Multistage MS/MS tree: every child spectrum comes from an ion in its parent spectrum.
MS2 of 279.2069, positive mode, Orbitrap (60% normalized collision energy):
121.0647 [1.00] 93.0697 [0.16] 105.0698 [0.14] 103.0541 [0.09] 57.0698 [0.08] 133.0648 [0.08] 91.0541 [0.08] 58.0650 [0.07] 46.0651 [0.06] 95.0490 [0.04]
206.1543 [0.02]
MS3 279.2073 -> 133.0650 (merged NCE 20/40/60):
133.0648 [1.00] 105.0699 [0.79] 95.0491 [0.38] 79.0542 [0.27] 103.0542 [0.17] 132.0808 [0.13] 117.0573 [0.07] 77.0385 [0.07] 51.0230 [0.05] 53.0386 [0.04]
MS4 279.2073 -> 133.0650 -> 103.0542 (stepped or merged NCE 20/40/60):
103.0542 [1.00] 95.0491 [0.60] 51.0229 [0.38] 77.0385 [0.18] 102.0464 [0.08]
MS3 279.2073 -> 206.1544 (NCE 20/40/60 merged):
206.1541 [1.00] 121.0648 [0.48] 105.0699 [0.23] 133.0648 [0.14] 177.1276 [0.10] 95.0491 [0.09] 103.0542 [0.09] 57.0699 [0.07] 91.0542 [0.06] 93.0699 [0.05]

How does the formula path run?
C16H27N2O2+ -(C7H18N2O)-> C9H9O+ -(CH2O)-> C8H7+
C16H27N2O2+ -(C3H7NO)-> C13H20NO+
adduct	[M+H]+
formula	C16H26N2O2
smiles	CCCCOc1cccc(CCNCC(=O)N(C)C)c1
name	Evenamide
